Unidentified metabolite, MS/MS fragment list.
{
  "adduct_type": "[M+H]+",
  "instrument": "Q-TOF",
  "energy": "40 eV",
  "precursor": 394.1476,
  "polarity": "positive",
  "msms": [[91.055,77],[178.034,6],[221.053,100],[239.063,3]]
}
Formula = C21H17F2N5O
Groups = amide, benzene ring, pyrazole, aryl fluoride
Smiles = Cc1cc(C(=O)Nc2cnn(Cc3ccccc3)c2)nn1-c1ccc(F)cc1F
